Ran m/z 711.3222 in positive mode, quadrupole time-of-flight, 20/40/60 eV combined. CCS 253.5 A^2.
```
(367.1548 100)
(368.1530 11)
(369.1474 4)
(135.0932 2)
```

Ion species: [2M+Na]+
Identify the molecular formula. C18H24N4OS
What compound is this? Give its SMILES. Cc1csc(CCCNc2ncccc2C(=O)N2CCCCC2)n1
